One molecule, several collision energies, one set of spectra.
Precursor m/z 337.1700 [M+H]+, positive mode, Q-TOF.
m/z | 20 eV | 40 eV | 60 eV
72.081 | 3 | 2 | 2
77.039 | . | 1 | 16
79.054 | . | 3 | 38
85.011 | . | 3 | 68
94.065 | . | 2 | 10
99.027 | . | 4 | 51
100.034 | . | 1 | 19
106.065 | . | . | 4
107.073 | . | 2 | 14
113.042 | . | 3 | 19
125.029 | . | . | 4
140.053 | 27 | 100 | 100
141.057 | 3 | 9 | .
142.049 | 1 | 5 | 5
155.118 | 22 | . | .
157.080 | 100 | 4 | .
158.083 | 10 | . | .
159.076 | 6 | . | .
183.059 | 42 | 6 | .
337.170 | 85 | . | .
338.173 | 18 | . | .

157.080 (C7H13N2S+) rules the low-energy spectrum, and 140.053 (C7H10NS+) rules the high-energy one.
FRAGMENTS	183.059 C8H11N2OS+; 157.080 C7H13N2S+; 155.118 C8H15N2O+; 140.053 C7H10NS+; 107.073 C7H9N+; 94.065 C6H8N+; 79.054 C6H7+; 77.039 C6H5+
FORMULA	C16H24N4O2S
NAME	1-[(1-cyclopropyl-5-oxopyrrolidin-3-yl)methyl]-3-{[4-(propan-2-yl)-1,3-thiazol-2-yl]methyl}urea
SMILES	CC(C)c1csc(CNC(=O)NCC2CC(=O)N(C3CC3)C2)n1
